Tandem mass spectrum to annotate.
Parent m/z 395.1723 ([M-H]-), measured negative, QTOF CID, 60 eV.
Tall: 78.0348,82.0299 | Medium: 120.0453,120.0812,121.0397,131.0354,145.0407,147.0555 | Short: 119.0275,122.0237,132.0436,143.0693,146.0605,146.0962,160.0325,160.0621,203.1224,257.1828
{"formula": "C21H24N4O4", "name": "5-(4-{[(2-ethylphenyl)carbamoyl]methyl}piperazine-1-carbonyl)pyridine-2-carboxylic acid", "smiles": "CCc1ccccc1NC(=O)CN1CCN(C(=O)c2ccc(C(=O)O)nc2)CC1"}
